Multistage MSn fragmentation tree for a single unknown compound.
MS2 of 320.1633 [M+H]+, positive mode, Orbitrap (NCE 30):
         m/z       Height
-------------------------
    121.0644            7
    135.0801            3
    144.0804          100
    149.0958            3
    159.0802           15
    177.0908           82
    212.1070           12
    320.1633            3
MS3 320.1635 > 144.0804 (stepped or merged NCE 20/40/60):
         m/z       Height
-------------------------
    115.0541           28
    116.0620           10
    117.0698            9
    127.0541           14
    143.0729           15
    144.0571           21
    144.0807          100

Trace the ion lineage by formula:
C21H22NO2+ -(C11H12O2)-> C10H10N+
MolecularFormula:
C21H21NO2
Structural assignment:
COc1ccc(CCCC(=O)Nc2ccc3ccccc3c2)cc1
